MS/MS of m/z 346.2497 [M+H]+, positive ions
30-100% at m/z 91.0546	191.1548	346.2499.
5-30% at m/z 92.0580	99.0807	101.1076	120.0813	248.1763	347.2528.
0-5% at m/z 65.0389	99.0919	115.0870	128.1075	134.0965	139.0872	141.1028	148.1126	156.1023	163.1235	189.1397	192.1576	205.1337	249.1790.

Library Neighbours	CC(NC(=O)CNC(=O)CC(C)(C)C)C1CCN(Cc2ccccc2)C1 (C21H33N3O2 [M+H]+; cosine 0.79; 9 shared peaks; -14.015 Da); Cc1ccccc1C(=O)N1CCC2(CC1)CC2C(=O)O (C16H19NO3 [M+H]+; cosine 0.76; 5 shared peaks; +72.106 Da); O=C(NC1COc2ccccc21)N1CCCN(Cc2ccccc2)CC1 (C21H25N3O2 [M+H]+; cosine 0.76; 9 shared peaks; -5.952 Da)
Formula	C20H31N3O2
Fragments	248.1763 C14H22N3O+, 191.1548 C12H19N2+, 120.0813 C8H10N+, 101.1076 C5H13N2+, 91.0546 C7H7+
Diagnostic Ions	91.0546 = benzyl/tropylium
Smiles	CC(C)(C)CC(=O)NCC(=O)N1CCCN(Cc2ccccc2)CC1
Instrument	Bruker timsTOF Pro 2
Collision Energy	stepped 20/40/60 eV
Ccs	182.1
